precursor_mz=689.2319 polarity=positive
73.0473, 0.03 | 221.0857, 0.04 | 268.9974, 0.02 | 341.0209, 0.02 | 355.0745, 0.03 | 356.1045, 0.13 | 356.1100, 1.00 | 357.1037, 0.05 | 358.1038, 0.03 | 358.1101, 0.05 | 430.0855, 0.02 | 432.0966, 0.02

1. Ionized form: [2M+Na]+
2. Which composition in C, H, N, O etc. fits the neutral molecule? C18H20FNO2S
3. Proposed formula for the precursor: C36H40F2N2NaO4S2+
4. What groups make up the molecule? sulfonamide; benzene ring; aryl fluoride
5. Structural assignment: O=S(=O)(Cc1cccc(F)c1)NCC1(Cc2ccccc2)CC1
6. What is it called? N-[(1-benzylcyclopropyl)methyl]-1-(3-fluorophenyl)methanesulfonamide
7. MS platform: Bruker timsTOF Pro 2
8. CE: 40 eV
9. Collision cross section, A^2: 241.5
